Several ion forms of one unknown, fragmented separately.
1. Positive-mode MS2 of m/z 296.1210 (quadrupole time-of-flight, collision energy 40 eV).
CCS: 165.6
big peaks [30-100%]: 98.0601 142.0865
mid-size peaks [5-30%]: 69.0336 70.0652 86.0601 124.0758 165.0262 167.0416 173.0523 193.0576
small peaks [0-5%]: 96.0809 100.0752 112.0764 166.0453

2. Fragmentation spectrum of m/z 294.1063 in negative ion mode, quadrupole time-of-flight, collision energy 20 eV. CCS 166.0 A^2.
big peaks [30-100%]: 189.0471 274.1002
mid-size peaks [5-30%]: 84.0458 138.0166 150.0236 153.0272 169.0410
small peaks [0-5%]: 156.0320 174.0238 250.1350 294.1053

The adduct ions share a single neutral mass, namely 295.1137 from 296.1210 as [M+H]+; 295.1136 from 294.1063 as [M-H]-.
Formula: C14H15F2N3O2
Fragments: from the [M-H]- precursor, 274.1002 C14H13FN3O2-; 189.0471 C10H6FN2O-; 169.0410 C10H5N2O-; 153.0272 C7H3F2N2-; 84.0458 C4H6NO-
Smiles: N#Cc1cc(F)c(NCC(O)CN2CCCC2=O)c(F)c1
